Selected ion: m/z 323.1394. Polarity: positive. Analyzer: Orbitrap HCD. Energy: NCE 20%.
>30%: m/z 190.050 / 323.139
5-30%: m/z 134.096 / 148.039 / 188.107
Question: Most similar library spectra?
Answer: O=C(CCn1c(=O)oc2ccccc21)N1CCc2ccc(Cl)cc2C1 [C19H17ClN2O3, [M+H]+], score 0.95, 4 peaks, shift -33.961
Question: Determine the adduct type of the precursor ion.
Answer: [M+H]+
Question: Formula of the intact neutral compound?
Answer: C19H18N2O3
Question: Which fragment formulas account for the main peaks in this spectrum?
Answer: 190.050 C10H8NO3+, 188.107 C12H14NO+, 148.039 C8H6NO2+, 134.096 C9H12N+
Question: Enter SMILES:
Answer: O=C(CCn1c(=O)oc2ccccc21)N1CCc2ccccc2C1
